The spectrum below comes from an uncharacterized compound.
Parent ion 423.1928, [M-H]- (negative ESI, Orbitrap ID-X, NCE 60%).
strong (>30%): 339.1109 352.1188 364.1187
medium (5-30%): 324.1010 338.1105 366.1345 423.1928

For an [M-H]- ion, the uncharged species has mass 423.1928 + 1.0073 = 424.2001 Da.
There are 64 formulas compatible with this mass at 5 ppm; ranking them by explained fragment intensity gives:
C21H29FN2O6 -2.1 ppm, 98%
C25H24N6O -2.6 ppm, 98%
C17H28N8O3S -1.0 ppm, 93%
C17H33F5N2S2 -1.1 ppm, 93%
C25H32N2S2 -1.4 ppm, 93%
Fragment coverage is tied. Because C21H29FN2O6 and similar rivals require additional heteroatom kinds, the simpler C25H24N6O is chosen (-2.6 ppm; RDBE 17).
Fragments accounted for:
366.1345 C22H16N5O-, loss of C3H7N
364.1187 C22H14N5O-, loss of C3H9N
352.1188 C21H14N5O-, loss of C4H9N
339.1109 C20H13N5O-, loss of C5H10N
324.1010 C20H12N4O-, loss of C5H11N2
Hit: meta-Hoechst, C25H24N6O, n1c(-c2ccc3nc(-c4cccc(O)c4)[nH]c3c2)[nH]c2cc(N3CCN(C)CC3)ccc12
Be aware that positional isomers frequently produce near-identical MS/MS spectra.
